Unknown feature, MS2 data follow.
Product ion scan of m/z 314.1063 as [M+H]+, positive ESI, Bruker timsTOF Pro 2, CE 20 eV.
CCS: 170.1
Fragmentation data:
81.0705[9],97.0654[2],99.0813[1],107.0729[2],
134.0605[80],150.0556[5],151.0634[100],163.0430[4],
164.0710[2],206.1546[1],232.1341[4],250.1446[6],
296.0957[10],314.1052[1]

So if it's [M+H]+, the molecule itself is 314.1063 - 1.0073 = 313.0990 Da.
44 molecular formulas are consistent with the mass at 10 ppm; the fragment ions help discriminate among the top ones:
C14H19NO5S +2.0 ppm, 100%
C15H15N5OS -2.3 ppm, 97%
C12H16FN5O2S -5.9 ppm, 99%
C13H20N3O2PS -7.5 ppm, 100%
Coverage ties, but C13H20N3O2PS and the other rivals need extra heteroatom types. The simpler C14H19NO5S is right (+2.0 ppm; RDBE 6).
The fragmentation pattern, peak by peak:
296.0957 C14H18NO4S+, loss of water (H2O)
163.0430 C6H11O3S+, loss of C8H9NO2
151.0634 C8H9NO2+, loss of C6H11O3S
150.0556 C8H8NO2+, loss of C6H12O3S
134.0605 C8H8NO+, loss of C6H12O4S
81.0705 C6H9+, loss of C8H11NO5S
Record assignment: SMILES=CN(c1ccc(C(=O)O)cc1)S(=O)(=O)CC1CCCCO1; formula=C14H19NO5S
Alternative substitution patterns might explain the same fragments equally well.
